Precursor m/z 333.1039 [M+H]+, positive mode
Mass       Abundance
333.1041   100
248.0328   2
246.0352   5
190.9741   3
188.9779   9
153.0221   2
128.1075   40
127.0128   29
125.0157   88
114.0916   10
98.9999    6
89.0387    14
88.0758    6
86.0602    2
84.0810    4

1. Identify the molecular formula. C14H21ClN2O3S
2. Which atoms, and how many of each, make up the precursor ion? C14H22ClN2O3S+
3. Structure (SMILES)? Cc1c(Cl)cccc1S(=O)(=O)NCC(C)N1CCOCC1
4. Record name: 3-chloro-2-methyl-N-[2-(morpholin-4-yl)propyl]benzene-1-sulfonamide
5. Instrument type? Bruker timsTOF Pro 2
6. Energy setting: stepped 20/40/60 eV
7. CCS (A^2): 172.2
